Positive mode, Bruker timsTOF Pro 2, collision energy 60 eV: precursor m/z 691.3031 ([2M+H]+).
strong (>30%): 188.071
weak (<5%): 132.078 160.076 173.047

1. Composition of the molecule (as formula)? C21H19N3O2
2. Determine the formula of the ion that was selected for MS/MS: C42H39N6O4+
3. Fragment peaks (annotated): 188.071 C11H10NO2+, 160.076 C10H10NO+
4. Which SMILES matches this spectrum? CC1(C)C(=O)Nc2cc(C(=O)NC3(c4cccc(C#N)c4)CC3)ccc21
